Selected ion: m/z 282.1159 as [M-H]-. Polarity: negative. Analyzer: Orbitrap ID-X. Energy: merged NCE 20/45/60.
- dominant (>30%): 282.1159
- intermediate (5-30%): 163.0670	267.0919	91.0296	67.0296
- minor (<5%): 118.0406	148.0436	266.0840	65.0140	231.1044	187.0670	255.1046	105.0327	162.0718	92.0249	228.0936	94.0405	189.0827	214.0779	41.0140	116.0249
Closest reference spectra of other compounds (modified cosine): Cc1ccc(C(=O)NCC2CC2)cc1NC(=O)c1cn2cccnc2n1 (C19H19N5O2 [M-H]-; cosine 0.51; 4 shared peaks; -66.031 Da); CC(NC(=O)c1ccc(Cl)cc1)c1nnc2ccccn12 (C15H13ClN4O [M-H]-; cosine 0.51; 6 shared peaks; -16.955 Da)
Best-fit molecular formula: C15H14FN5
Fragment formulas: 267.0919 C14H10FN5-; 266.0840 C14H9FN5-; 67.0296 C3H3N2-
Losses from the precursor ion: CH3 (a methyl radical) to 267.0919
Elucidated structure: CCc1cc(Nc2cc(-n3ccnc3)ncn2)ccc1F
